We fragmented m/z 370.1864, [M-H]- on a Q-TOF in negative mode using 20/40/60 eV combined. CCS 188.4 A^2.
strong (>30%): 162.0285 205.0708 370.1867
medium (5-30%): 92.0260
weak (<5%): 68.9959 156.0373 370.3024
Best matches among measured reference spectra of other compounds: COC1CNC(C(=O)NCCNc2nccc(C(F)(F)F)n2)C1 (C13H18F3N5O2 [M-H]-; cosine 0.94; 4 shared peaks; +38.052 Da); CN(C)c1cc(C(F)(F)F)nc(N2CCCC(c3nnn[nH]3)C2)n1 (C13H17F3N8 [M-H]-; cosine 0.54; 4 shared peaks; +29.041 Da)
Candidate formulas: C17H24F3N5O (+1.0 ppm), C14H25F4N5O2 (-2.1 ppm), C14H26ClN9O (-3.3 ppm), C11H29N7O5S (-3.8 ppm), C20H23F2N5 (+4.1 ppm); 47 CHNOPSFCl formulas within 10 ppm
What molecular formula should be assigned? C17H24F3N5O
Exercise: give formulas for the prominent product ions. 205.0708 C7H8F3N4-; 162.0285 C5H3F3N3-; 156.0373 C6H4F2N3-; 92.0260 C4H2N3-
Annotated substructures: amide; primary amine; pyrimidine; trifluoromethyl
Connectivity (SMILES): NC1C2CCCC1CC(C(=O)NCCNc1nccc(C(F)(F)F)n1)C2
What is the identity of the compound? 9-amino-N-(2-{[4-(trifluoromethyl)pyrimidin-2-yl]amino}ethyl)bicyclo[3.3.1]nonane-3-carboxamide
